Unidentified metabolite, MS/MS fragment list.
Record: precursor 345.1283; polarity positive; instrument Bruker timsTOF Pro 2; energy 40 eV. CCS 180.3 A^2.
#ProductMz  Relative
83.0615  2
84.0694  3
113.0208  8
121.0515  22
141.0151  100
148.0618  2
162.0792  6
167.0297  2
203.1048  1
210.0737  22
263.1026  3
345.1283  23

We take [M+H]+, so the intact neutral weighs 345.1283 - 1.0073 = 344.1210 Da.
Mass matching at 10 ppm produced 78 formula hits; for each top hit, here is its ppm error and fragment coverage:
C13H15F3N6O2 +0.5 ppm, 99%
C14H19F2N4O2P -1.0 ppm, 100%
C11H20N8OS2 +2.5 ppm, 100%
C16H14F2N6O +3.8 ppm, 100%
C10H17ClN10O2 -4.1 ppm, 100%
Fragment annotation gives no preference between C16H14F2N6O and C11H20N8OS2; C16H14F2N6O is the formula (+3.8 ppm, RDBE 12).
Product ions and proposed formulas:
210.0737 C11H10F2NO+, loss of C5H5N5
141.0151 C7H3F2O+, loss of C9H12N6
Product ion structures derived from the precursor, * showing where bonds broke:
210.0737 *CCN(CC*)C(=O)c1ccc(F)c(F)c1
141.0151 *C(=O)c1ccc(F)c(F)c1
Match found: C16H14F2N6O / O=C(c1ccc(F)c(F)c1)N1CCN(c2ccc3nncn3n2)CC1
